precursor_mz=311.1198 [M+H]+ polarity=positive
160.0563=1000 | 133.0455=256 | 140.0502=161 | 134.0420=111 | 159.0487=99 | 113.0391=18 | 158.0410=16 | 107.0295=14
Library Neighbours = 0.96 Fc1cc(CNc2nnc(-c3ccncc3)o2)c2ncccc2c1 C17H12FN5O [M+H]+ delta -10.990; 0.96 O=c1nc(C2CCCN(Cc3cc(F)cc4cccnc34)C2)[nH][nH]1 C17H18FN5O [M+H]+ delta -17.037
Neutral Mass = 310.1118
Formula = C18H15FN2O2
Groups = imide; benzene ring; pyridine; aryl fluoride
Smiles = O=C1C2CC=CCC2C(=O)N1Cc1cc(F)cc2cccnc12
Instrument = Bruker timsTOF Pro 2
Collision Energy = 60 eV
Ccs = 164.8
